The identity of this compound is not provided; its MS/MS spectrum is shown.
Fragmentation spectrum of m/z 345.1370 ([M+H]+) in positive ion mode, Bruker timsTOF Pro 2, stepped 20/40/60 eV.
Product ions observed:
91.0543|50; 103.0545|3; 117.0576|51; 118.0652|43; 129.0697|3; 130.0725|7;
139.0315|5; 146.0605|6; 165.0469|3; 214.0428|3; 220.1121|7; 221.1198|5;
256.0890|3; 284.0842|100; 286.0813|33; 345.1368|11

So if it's [M+H]+, the molecule itself is 345.1370 - 1.0073 = 344.1297 Da.
70 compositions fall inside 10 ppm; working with C19H21ClN2O2 (+1.7 ppm; RDBE 10).
Key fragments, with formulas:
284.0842 C17H15ClNO+, loss of C2H7NO
256.0890 C16H15ClN+, loss of C3H7NO2
221.1198 C16H15N+, loss of C3H7ClNO2
220.1121 C16H14N+, loss of C3H8ClNO2
146.0605 C9H8NO+, loss of C10H14ClNO
139.0315 C8H8Cl+, loss of C11H14N2O2
118.0652 C8H8N+, loss of C11H14ClNO2
117.0576 C8H7N+, loss of C11H15ClNO2
91.0543 C7H7+, loss of C12H15ClN2O2; benzyl/tropylium
Cleavage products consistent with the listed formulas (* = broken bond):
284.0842 *C(=O)c1cccc(NC2CC(c3ccccc3Cl)C2)c1
256.0890 *c1cccc(NC2CC(c3ccccc3Cl)C2)c1
221.1198 *c1cccc(NC2CC(c3ccccc3*)C2)c1
220.1121 *c1cccc(NC2CC(c3ccccc3*)C2)c1
These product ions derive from C1(c2ccccc2Cl)CC(Nc2cccc(C(=O)NCCO)c2)C1, molecular formula C19H21ClN2O2.
